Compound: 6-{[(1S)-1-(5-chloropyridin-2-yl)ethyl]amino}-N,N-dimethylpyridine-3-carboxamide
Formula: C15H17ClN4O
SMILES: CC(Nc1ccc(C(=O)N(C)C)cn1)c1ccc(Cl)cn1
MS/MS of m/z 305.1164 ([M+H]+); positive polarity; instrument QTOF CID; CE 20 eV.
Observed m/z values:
[121.040,15] [C6H5N2O+] [140.027,39] [C7H7ClN+] [166.098,100] [C8H12N3O+] [305.117,42] [C15H18ClN4O+]
